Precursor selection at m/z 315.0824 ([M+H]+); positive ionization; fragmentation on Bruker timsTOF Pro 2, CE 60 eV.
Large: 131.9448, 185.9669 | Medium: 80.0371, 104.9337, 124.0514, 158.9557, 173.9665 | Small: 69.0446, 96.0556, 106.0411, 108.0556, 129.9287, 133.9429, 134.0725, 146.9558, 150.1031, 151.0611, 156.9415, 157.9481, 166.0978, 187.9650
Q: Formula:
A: C12H19BrN4O
Q: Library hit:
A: 2-[(5-bromopyrimidin-4-yl)(propyl)amino]-N-propylacetamide
Q: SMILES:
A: CCCNC(=O)CN(CCC)c1ncncc1Br
